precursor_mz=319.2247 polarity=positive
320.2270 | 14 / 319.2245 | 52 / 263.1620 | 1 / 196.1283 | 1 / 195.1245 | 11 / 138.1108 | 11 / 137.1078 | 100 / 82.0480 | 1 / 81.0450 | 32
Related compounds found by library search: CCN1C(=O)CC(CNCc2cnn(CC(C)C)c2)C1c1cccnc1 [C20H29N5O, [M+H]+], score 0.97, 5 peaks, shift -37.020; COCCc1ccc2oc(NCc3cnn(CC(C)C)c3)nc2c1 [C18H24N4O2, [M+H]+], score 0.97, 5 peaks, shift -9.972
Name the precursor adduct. [M+H]+
Exact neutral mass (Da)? 318.2168
Formulas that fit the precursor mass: C18H29F3O (+1.2 ppm), C16H26N6O (+1.9 ppm), C21H28F2 (+4.8 ppm), C15H30N2O5 (+6.1 ppm), C13H30N6OS (-8.7 ppm); 13 CHNOPSFCl formulas within 10 ppm
Give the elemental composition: C16H26N6O
Annotate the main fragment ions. 195.1245 C9H15N4O+; 137.1078 C8H13N2+; 81.0450 C4H5N2+
Which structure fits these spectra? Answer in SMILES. n1ncn(CC)c1C1CN(Cc2cnn(C(C)(C)C)c2)CCO1
Instrument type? Bruker timsTOF Pro 2
CE: 20 eV
Collision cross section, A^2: 179.6
